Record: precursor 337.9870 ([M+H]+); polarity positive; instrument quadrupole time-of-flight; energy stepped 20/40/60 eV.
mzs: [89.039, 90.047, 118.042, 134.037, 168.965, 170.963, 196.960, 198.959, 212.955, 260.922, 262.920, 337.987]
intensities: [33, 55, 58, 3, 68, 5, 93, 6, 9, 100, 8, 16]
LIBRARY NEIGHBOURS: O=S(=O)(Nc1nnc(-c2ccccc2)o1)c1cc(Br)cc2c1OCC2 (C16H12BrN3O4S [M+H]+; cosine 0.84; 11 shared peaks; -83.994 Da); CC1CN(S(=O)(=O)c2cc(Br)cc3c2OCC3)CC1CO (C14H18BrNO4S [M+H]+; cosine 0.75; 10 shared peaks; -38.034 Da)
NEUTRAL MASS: 336.9784
FORMULA: C11H13BrFNO3S
FRAGMENTS: 260.922 C8H6BrO3S+, 196.960 C8H6BrO+, 168.965 C7H6Br+, 118.042 C8H6O+
SMILES: O=S(=O)(NCCCF)c1cc(Br)cc2c1OCC2
